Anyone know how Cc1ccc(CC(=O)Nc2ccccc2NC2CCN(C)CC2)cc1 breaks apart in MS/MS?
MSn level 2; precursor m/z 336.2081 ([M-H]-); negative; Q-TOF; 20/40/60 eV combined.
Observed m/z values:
# peak_mz	intensity	ion
336.209	100	C21H26N3O-
204.151	69	C12H18N3-
131.050	56	C9H7O-
107.062	49	C6H7N2-
230.129	33	C13H16N3O-
117.047	7	C7H5N2-
133.041	4	C7H5N2O-
143.060	2	C9H7N2-
